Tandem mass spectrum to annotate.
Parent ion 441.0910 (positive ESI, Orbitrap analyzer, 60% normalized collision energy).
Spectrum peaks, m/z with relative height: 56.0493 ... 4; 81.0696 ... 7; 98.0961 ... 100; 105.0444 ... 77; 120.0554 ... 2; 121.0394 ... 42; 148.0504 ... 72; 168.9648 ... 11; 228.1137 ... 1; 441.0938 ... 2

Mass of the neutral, [M+H]+ basis: 441.0910 - 1.0073 = 440.0837 Da
The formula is C21H21BrN4O2 (-2.4 ppm, RDBE 13).
Explaining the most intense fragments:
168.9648 C7H6Br+, loss of C14H16N4O2
148.0504 C7H6N3O+, loss of C14H16BrNO
98.0961 C6H12N+, loss of C15H10BrN3O2
81.0696 C6H9+, loss of C15H13BrN4O2
Spectrum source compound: c1(C2(NC(=O)Cc3ccccc3Br)CCCCC2)nc(-c2ccncc2)no1, C21H21BrN4O2.
